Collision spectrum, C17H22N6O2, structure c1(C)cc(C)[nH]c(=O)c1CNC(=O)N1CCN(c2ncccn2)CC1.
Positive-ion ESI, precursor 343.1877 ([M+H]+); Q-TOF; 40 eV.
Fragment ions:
#mass/charge	rel. int.	assignment
136.077	1.00	C8H10NO+
122.072	0.19	C6H8N3+
165.114	0.11	C8H13N4+
108.082	0.06	C7H10N+
